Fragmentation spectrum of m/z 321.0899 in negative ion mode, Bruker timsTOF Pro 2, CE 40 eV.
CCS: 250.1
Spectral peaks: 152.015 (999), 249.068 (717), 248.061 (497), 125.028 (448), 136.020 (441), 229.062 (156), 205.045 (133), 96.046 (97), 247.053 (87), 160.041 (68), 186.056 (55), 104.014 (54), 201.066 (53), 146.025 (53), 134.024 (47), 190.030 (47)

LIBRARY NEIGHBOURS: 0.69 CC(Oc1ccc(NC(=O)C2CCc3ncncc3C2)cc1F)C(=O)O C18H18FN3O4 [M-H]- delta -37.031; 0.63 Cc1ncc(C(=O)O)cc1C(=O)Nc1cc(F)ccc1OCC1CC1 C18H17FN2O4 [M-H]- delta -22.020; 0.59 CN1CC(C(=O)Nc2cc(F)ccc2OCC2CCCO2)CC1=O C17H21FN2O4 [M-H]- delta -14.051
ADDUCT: [M-H]-
NEUTRAL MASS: 322.0965
FORMULA: C15H15FN2O5
FRAGMENTS: 249.068 C12H10FN2O3-; 248.061 C12H9FN2O3-; 152.015 C7H3FNO2-
SMILES: Cc1nc(C)c(C(=O)Nc2ccc(OC(C)C(=O)O)c(F)c2)o1
